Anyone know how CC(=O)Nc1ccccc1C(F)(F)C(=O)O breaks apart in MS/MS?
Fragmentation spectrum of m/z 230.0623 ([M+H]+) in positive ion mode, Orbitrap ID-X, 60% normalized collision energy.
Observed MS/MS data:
43.0178 0.54 C2H3O+
65.0385 0.07
92.0494 0.37 C6H6N+
95.0490 0.07
97.0447 0.05
116.0495 0.03 C8H6N+
120.0443 1.00 C7H6NO+
122.0401 0.15 C7H5FN+
124.0557 0.11 C7H7FN+
130.0288 0.02
130.0400 0.10
142.0464 0.35 C7H6F2N+
144.0444 0.03 C9H6NO+
148.0393 0.05 C8H6NO2+
150.0350 0.48 C8H5FNO+
